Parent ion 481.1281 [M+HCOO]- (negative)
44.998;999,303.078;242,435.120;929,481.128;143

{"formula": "C22H25ClO7", "class": "Diphenylmethanes", "groups": "alcohol; benzene ring; aryl chloride", "smiles": "CCOc1ccc(Cc2cc(C34OCC(CO)(O3)C(O)C(O)C4O)ccc2Cl)cc1", "name": "Ertugliflozin", "instrument": "Orbitrap ID-X", "collision_energy": "NCE 15%"}
